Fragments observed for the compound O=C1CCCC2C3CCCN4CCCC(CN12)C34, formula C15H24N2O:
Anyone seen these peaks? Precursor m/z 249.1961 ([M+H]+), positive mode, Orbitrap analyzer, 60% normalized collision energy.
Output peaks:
small, up to 5% at m/z 136.1120 [C9H14N+].
medium, 5 to 30% at m/z 152.1433 [C10H18N+],84.0806 [C5H10N+],112.0756 [C6H10NO+],150.1276 [C10H16N+],70.0650 [C4H8N+],98.0599 [C5H8NO+].
large, over 30% at m/z 249.1961 [C15H25N2O+].
